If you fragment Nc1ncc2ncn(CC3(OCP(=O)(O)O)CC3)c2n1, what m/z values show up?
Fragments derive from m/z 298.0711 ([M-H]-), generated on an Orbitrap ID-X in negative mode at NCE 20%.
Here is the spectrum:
m/z: 110.9850 Int.: 0.030 <CH4O4P->
m/z: 134.0469 Int.: 0.245 <C5H4N5->
m/z: 163.0160 Int.: 0.227 <C5H8O4P->
m/z: 298.0698 Int.: 1.000 <C10H13N5O4P->
